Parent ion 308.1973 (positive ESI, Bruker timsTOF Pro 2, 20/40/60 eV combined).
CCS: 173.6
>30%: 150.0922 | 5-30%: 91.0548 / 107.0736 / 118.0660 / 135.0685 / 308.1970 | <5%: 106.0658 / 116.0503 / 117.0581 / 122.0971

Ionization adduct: [M+H]+
Assign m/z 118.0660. C8H8N+
Which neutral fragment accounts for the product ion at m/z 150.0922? C7H14N2O2
Molecular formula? C16H25N3O3
Which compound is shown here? 4-[(6-methoxy-2,4-dimethylpyridin-3-yl)methyl]-1-(2-methoxyethyl)piperazin-2-one
Top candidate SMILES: COCCN1CCN(Cc2c(C)cc(OC)nc2C)CC1=O
